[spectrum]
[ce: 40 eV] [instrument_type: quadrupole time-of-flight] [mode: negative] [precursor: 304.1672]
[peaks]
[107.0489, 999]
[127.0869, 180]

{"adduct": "[M-H]-", "formula": "C16H23N3O3", "groups": "amide; urea; benzene ring; piperidine", "smiles": "O=C(NCCOc1cccc(C)c1)N1CCCC(C(N)=O)C1"}
